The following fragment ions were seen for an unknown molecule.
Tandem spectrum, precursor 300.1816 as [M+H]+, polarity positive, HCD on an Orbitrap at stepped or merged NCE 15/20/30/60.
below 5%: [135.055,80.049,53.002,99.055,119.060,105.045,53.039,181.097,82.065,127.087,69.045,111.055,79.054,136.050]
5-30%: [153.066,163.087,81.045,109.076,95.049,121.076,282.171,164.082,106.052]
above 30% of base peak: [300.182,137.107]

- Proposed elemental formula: C16H21N5O
- Assigned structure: CCCc1nccnc1NC(=O)c1cc(C2CC2)nn1CC
